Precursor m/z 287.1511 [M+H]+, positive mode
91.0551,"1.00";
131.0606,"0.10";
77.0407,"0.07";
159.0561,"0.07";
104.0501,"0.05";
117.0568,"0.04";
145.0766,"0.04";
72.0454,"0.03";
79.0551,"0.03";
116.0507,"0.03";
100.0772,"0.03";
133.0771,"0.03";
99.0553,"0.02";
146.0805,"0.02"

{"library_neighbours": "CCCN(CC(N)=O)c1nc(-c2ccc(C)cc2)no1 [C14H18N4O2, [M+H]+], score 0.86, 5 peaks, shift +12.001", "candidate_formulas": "C15H18N4O2 (+3.0 ppm), C9H20F2N4O4 (-5.0 ppm), C12H22ClF3N2 (+5.1 ppm), C10H24FN2O4P (-6.8 ppm), C10H18F4N4O (+7.5 ppm); 23 CHNOPSFCl formulas within 10 ppm", "formula": "C15H18N4O2", "precursor_ion": "C15H19N4O2+", "smiles": "CCNC(=O)C1CN(c2nc(-c3ccc(C)cc3)no2)C1", "instrument": "Bruker timsTOF Pro 2", "collision_energy": "60 eV", "ccs": "174.3"}
